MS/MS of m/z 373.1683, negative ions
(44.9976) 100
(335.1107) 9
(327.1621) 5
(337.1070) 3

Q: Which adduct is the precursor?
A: [M+HCOO]-
Q: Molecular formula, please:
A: C18H21FN4O
Q: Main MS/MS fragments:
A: 327.1621 C18H20FN4O-
Q: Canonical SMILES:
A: C(NC(=O)N1C2CCC1CC(n1cccn1)C2)c1ccc(F)cc1
Q: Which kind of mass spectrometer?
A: Orbitrap ID-X
Q: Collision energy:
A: 20% (normalized)
